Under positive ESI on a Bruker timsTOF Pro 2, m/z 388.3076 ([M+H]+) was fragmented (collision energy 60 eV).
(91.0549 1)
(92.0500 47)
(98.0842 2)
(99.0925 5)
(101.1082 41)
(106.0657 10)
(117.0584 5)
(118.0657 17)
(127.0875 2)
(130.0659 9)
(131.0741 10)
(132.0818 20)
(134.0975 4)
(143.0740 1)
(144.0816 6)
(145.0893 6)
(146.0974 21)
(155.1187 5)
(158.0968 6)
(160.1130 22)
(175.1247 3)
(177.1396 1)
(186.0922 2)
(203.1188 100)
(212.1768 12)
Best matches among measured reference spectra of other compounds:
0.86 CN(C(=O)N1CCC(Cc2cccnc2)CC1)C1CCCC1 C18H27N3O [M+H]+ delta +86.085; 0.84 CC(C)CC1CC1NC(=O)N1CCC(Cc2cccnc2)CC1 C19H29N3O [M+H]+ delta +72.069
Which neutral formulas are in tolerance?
C22H37N5O (+1.3 ppm), C20H42N3O2P (-2.9 ppm), C19H41N5OS (-7.4 ppm); 9 CHNOPSFCl formulas within 10 ppm
Formula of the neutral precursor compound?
C22H37N5O
Composition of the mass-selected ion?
C22H38N5O+
Assign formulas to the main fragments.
203.1188 C12H15N2O+, 101.1082 C5H13N2+, 92.0500 C6H6N+
SMILES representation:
CC(C)C(CNC(=O)N1CCC(Cc2cccnc2)CC1)N1CCN(C)CC1
